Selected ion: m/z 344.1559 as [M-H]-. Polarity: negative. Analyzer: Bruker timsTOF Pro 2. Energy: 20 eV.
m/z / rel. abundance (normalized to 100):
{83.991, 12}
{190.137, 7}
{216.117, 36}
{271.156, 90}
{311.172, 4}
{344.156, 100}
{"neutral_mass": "345.1623", "formula": "C17H23N5OS", "fragments": "190.137 C11H16N3-; 83.991 C3H2NS-", "smiles": "N(Cc1cccnc1N1CCCCC1)C(=O)NC(C)c1nccs1"}
